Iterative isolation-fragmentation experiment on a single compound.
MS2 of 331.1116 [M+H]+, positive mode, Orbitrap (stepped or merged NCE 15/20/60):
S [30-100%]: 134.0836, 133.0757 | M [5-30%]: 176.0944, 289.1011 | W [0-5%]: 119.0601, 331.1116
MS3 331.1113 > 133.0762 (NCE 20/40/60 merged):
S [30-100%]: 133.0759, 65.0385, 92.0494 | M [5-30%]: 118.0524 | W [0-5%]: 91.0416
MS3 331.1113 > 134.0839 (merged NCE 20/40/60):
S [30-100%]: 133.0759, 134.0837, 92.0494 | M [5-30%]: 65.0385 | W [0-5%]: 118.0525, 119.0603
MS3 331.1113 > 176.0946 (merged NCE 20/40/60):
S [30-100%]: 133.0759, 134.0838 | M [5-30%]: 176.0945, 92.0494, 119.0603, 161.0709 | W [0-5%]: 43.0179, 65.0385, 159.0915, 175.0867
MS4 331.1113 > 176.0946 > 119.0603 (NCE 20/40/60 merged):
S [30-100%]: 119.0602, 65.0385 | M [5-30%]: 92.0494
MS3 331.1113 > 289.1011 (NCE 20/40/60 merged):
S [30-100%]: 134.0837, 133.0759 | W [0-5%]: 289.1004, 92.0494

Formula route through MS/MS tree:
C17H19N2O3S+ -(C9H10O3S)-> C8H9N2+
C17H19N2O3S+ -(C9H9O3S)-> C8H10N2+
C17H19N2O3S+ -(C7H7O2S)-> C10H12N2O+ -(C3H5O)-> C7H7N2+
C17H19N2O3S+ -(C2H2O)-> C15H17N2O2S+
Formula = C17H18N2O3S
Smiles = O=C(C)N1CCN(S(=O)(=O)c2ccc(C)cc2)c2ccccc21
